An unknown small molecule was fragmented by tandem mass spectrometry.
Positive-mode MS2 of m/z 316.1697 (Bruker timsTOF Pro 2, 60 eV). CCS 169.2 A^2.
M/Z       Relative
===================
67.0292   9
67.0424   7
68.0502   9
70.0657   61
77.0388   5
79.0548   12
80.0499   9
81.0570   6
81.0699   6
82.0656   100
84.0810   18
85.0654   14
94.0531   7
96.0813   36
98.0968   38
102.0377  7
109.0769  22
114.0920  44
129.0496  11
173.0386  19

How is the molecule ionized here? [M+H]+. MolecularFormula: C14H25N3O3S. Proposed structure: n1c(S(=O)(=O)N2CCCC(COCC)C2)c[nH]c1C(C)C.
